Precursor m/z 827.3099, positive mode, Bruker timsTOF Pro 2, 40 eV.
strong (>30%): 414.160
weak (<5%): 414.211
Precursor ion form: [2M+H]+
Neutral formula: C20H23N5O3S
Parent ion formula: C40H47N10O6S2+
